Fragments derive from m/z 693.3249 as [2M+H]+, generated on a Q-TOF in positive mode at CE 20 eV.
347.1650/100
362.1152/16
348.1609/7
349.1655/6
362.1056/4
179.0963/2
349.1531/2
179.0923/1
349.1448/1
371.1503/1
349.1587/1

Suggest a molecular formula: C16H22N6OS. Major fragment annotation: 347.1650 C16H23N6OS+. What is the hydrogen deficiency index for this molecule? 9. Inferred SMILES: CC(NC(=O)NCCc1nnc2n1CCC2)c1csc(C2CC2)n1.
